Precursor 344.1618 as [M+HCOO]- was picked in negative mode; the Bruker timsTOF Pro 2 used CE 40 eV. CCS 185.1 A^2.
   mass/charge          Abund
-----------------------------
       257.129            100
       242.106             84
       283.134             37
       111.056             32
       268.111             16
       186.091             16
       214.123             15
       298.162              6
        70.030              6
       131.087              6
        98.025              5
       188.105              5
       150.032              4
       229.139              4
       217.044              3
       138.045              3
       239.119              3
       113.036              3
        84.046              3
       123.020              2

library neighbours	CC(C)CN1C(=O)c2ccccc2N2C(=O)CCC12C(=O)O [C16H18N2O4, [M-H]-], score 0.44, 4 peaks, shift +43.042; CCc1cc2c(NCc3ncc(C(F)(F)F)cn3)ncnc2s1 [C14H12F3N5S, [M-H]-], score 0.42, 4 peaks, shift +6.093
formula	C17H21N3O2
fragments	257.129 C15H17N2O2-, 242.106 C14H14N2O2-, 111.056 C5H7N2O-
groups	urea; benzene ring
smiles	Cc1ccccc1C1(CNC(=O)Nc2c(C)noc2C)CC1
